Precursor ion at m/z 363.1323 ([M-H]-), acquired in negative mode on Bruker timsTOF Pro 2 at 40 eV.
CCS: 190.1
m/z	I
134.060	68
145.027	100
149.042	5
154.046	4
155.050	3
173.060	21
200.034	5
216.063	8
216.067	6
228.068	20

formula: C19H19F3N2O2
smiles: Cc1cccc(C(=O)NCCC(=O)NCc2cccc(C(F)(F)F)c2)c1
